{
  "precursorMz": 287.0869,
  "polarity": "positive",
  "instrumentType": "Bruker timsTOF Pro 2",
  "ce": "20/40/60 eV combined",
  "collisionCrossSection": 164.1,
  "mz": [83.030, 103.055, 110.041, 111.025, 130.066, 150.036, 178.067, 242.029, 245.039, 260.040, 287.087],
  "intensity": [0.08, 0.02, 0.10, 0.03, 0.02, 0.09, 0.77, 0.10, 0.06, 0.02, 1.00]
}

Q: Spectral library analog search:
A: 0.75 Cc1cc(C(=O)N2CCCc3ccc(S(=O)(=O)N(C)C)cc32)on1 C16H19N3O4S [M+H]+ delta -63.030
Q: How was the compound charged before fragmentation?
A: [M+H]+
Q: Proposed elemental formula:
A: C12H15FN2O3S
Q: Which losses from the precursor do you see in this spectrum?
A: C2H7N (dimethylamine or ethylamine) to 242.029
Q: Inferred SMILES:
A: CN(C)S(=O)(=O)c1cc(NC(=O)C2CC2)ccc1F
Q: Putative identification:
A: N-[3-(dimethylsulfamoyl)-4-fluorophenyl]cyclopropanecarboxamide
